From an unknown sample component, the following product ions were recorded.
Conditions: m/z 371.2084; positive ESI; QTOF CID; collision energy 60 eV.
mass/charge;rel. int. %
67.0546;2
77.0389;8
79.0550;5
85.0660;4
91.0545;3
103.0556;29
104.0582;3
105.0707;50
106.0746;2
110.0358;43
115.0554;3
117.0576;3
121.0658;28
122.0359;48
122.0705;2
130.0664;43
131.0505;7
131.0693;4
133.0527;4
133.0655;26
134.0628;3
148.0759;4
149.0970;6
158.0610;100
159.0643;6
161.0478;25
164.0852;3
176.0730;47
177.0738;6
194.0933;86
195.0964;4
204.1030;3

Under [M+H]+, neutral M equals 371.2084 - 1.0073 = 370.2011 Da.
10 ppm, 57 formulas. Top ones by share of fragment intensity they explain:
C20H26N4O3 +1.7 ppm, 97%
C14H27N8O2P +4.5 ppm, 99%
C13H23FN10O2 +5.9 ppm, 100%
Parsimony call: C20H26N4O3 (+1.7 ppm, RDBE 10) beats C13H23FN10O2, which covers the fragments equally but needs more heteroatom kinds.
Here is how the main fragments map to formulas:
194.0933 C9H12N3O2+, loss of C11H15NO
176.0730 C10H10NO2+, loss of C10H17N3O
158.0610 C10H8NO+, loss of C10H19N3O2
130.0664 C9H8N+, loss of C11H19N3O3
122.0359 C5H4N3O+, loss of C15H23NO2
110.0358 C4H4N3O+, loss of C16H23NO2
105.0707 C8H9+, loss of C12H18N4O3
Parts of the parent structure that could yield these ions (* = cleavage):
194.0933 *C(=O)Nc1ccnn1CC1CCOC1
176.0730 *Oc1ccc2c(c1)CN(C(*)=O)CC2
158.0610 *C(=O)N1CCc2ccc(*)cc2C1
130.0664 *c1ccc2c(c1)CN(*)CC2
It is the C20H26N4O3 compound drawn as CCOc1ccc2c(c1)CN(C(=O)Nc1ccnn1CC1CCOC1)CC2.
